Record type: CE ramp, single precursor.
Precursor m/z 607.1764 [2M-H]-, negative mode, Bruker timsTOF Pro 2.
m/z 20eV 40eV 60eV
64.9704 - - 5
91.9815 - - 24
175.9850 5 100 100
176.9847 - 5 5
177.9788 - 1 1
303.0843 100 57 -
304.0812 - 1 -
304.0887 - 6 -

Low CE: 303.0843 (C12H19N2O3S2-) most intense. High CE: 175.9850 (C5H6NO2S2-) most intense.
{"fragments": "303.0843 C12H19N2O3S2-; 175.9850 C5H6NO2S2-; 91.9815 CH2NO2S-", "formula": "C12H20N2O3S2", "smiles": "CNS(=O)(=O)c1csc(C(=O)NC(C)C(C)(C)C)c1", "name": "N-(3,3-dimethylbutan-2-yl)-4-(methylsulfamoyl)thiophene-2-carboxamide"}
